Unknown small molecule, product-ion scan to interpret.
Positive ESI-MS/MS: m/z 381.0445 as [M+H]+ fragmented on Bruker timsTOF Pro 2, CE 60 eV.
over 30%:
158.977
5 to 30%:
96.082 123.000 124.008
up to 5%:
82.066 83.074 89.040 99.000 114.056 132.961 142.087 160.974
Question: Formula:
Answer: C14H18Cl2N2O4S
Question: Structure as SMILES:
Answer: O=C(O)CN1CCC(NS(=O)(=O)Cc2cc(Cl)cc(Cl)c2)CC1
Question: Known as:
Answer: 2-{4-[(3,5-dichlorophenyl)methanesulfonamido]piperidin-1-yl}acetic acid
